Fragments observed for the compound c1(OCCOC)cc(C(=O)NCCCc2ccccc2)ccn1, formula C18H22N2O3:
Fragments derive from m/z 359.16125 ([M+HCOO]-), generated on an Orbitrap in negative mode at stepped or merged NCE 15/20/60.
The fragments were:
msms = {
    44.99767: 100,
    93.02133: (6, "C5H3NO-"),
    94.02911: 7,
    313.15497: (25, "C18H21N2O3-")
}
